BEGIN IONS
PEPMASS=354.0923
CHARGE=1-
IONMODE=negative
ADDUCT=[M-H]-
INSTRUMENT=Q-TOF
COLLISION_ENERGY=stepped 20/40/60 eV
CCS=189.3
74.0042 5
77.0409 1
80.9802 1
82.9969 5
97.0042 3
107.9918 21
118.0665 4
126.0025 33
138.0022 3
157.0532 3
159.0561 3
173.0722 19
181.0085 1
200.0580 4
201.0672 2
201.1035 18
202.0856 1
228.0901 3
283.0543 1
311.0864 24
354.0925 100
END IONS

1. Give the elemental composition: C18H17N3O3S
2. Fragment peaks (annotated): 118.0665 C8H8N-; 97.0042 C3HN2O2-; 82.9969 C4H3S-
3. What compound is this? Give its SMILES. O=C(Cn1nc(-c2cccs2)oc1=O)NC1(c2ccccc2)CCC1
4. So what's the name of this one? 2-[2-oxo-5-(thiophen-2-yl)-2,3-dihydro-1,3,4-oxadiazol-3-yl]-N-(1-phenylcyclobutyl)acetamide
